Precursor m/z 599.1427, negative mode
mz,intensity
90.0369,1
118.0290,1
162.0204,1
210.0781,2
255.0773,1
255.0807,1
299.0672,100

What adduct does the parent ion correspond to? [2M-H]-. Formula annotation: C15H12N2O5. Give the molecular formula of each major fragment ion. 299.0672 C15H11N2O5-. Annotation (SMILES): O=C(Nc1cccc(C(=O)O)c1)c1ccc([N+](=O)[O-])c(C)c1. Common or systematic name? 3-(3-methyl-4-nitrobenzamido)benzoic acid. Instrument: Bruker timsTOF Pro 2. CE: 40 eV. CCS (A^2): 242.7.
